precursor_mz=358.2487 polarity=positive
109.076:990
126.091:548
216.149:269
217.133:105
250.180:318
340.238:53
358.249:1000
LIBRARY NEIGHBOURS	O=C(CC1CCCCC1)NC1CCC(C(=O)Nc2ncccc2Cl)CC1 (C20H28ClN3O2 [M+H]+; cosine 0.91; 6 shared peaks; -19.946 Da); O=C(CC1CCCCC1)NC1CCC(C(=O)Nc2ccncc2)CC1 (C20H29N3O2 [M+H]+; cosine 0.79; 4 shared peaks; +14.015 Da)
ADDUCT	[M+H]+
FORMULA	C21H31N3O2
SMILES	C1CCCCC1CC(=O)NC1CCC(C(=O)NCc2ccccn2)CC1
NAME	4-(2-cyclohexylacetamido)-N-[(pyridin-2-yl)methyl]cyclohexane-1-carboxamide
INSTRUMENT	Orbitrap ID-X
COLLISION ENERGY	NCE 20
